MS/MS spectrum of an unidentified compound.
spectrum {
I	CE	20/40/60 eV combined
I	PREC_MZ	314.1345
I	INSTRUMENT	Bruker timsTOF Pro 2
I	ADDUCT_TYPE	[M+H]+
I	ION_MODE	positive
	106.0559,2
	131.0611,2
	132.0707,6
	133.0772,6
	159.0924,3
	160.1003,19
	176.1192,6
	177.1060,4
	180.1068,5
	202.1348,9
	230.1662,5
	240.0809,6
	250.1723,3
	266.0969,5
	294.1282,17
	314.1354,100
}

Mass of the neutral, [M+H]+ basis: 314.1345 - 1.0073 = 313.1272 Da
Of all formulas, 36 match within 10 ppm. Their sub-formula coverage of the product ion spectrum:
C12H25FNO3PS -1.5 ppm, 94%
C13H25ClFNO2S -2.0 ppm, 94%
C14H20FN3O2S +3.8 ppm, 100%
C13H22ClF2NO3 +5.1 ppm, 97%
C16H21ClFNO2 +8.7 ppm, 97%
Result: C14H20FN3O2S explains the most MS/MS signal at +3.8 ppm, RDBE 6.
Major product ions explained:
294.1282 C14H20N3O2S+, loss of hydrogen fluoride (FH)
266.0969 C12H16N3O2S+, loss of C2H5F
240.0809 C10H14N3O2S+, loss of C4H7F
Fragment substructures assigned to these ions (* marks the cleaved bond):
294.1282 *C1CCCN(c2cc(S(=O)(=O)N3CCCC3)ccn2)C1
ID: O=S(=O)(c1ccnc(N2CCCC(F)C2)c1)N1CCCC1  FORMULA: C14H20FN3O2S
Stereoisomers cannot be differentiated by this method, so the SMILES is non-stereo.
